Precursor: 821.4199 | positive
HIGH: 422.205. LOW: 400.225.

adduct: [2M+Na]+
formula: C22H29N3O4
instrument: Bruker timsTOF Pro 2
collision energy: 20 eV
ccs: 262.3
